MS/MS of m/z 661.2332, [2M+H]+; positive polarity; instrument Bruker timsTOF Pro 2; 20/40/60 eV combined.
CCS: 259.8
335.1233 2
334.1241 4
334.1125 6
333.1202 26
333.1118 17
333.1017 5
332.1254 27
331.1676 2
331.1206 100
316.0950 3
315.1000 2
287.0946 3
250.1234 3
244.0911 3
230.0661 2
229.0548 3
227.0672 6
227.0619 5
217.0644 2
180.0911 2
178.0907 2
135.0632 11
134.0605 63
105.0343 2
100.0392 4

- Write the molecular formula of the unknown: C18H19ClN2O2
- Fingerprint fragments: 105.0343 = benzoyl
- SMILES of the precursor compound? NCc1ccc(C(=O)N2CCOC(c3ccccc3Cl)C2)cc1
- Compound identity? 1-{4-[2-(2-chlorophenyl)morpholine-4-carbonyl]phenyl}methanamine
